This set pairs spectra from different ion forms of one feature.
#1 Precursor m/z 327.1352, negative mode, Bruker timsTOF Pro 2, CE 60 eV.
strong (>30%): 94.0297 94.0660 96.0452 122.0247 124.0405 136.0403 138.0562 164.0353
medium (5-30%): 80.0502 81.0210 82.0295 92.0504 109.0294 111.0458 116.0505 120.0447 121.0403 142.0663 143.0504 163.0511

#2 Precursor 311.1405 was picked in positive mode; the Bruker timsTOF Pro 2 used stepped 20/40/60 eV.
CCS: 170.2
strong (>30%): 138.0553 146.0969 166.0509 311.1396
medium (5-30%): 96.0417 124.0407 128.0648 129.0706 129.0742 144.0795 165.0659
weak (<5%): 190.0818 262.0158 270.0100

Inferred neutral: 328.1425 from 327.1352 as [M-H]-; 328.1438 from 311.1405 as [M+H-H2O]+
FORMULA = C18H20N2O4
FRAGMENTS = from the [M+H-H2O]+ precursor, 166.0509 C8H8NO3+; 165.0659 C8H9N2O2+; 146.0969 C10H12N+; 138.0553 C7H8NO2+; 124.0407 C6H6NO2+
SMILES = Cc1cc(O)cc(=O)n1CC(=O)NC1c2ccccc2CCC1O
